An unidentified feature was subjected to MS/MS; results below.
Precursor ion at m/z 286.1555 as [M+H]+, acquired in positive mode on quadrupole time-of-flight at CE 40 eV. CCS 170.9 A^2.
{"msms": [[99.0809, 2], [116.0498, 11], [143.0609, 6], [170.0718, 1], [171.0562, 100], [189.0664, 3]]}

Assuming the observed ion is [M+H]+, M is 286.1555 - 1.0073 = 285.1482 Da.
For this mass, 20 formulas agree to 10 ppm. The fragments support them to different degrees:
C7H21FN7O2P +1.4 ppm, 100%
C16H19N3O2 +1.7 ppm, 100%
C8H23N5O4S +4.0 ppm, 91%
C14H24NO3P -4.1 ppm, 91%
C9H16FN9O +7.2 ppm, 95%
Candidate C16H19N3O2 preferred (+1.7 ppm, RDBE 9); candidates such as C7H21FN7O2P achieve the same coverage only with more heteroatom kinds.
Going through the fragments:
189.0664 C10H9N2O2+, loss of C6H11N
171.0562 C10H7N2O+, loss of C6H13NO
143.0609 C9H7N2+, loss of C7H13NO2
Which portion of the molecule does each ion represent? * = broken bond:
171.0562 *C(=O)c1c[nH]c(-c2ccccc2)n1
143.0609 *c1c[nH]c(-c2ccccc2)n1
Assigned: N-[(2-methyloxolan-2-yl)methyl]-2-phenyl-1H-imidazole-4-carboxamide / C16H19N3O2 / CC1(CNC(=O)c2c[nH]c(-c3ccccc3)n2)CCCO1
